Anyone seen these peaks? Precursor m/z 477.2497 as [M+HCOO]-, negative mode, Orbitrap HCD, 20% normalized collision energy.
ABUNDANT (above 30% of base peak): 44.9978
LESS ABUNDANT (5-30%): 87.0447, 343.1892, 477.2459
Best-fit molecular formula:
C25H36O6
Which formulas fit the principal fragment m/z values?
87.0447 C4H7O2-; 44.9978 CHO2-
